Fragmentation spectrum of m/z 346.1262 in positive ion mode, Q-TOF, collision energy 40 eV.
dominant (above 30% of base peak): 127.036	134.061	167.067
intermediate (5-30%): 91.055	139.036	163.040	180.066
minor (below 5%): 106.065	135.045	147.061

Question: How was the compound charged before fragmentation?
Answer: [M+H]+
Question: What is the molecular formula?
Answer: C19H17F2NO3
Question: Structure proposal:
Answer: O=C(O)Cc1cccc(C(=O)NC2(c3c(F)cccc3F)CCC2)c1
Question: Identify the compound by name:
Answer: 2-(3-{[1-(2,6-difluorophenyl)cyclobutyl]carbamoyl}phenyl)acetic acid
